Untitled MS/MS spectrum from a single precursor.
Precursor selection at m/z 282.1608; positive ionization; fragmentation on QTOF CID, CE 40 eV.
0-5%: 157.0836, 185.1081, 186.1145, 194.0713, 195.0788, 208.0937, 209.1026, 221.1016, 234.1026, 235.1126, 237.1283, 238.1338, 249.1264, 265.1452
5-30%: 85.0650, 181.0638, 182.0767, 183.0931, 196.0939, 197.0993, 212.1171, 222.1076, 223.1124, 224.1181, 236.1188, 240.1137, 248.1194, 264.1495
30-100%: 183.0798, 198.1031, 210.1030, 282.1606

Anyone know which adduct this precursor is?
[M+H]+
Deduce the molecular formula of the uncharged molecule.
C17H19N3O
Rings/DBs:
10
Does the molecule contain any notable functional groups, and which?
alcohol; aniline nitrogen; nitrile; benzene ring; pyridine; piperidine
Best-matching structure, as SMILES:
CCc1cccc2c(N3CCCC(O)C3)c(C#N)cnc12
